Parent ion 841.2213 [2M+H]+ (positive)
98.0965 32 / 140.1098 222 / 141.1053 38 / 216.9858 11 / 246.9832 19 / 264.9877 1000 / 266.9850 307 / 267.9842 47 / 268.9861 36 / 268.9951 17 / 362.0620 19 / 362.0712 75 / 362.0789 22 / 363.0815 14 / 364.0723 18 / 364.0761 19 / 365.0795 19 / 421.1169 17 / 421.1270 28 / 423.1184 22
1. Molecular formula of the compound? C21H22ClFN2O2S
2. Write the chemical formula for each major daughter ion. 98.0965 C6H12N+
3. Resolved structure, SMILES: CC(=O)NC1CCC(NC(=O)c2c(F)cccc2Sc2ccc(Cl)cc2)CC1
4. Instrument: Bruker timsTOF Pro 2
5. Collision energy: 60 eV
6. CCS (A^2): 282.3
